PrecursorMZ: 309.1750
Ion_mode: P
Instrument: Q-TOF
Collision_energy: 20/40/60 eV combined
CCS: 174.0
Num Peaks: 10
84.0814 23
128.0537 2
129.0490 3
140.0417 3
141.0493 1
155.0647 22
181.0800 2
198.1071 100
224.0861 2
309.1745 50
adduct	[M+H]+
neutral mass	308.1671
precursor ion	C15H25N4OS+
fragments	198.1071 C9H16N3S+; 155.0647 C7H11N2S+; 84.0814 C5H10N+
formula	C15H24N4OS
rdbe	6
groups	amide, primary amine, aniline nitrogen, piperazine, thiazole
smiles	CCc1cnc(N2CCN(C(=O)C(N)C3CCC3)CC2)s1
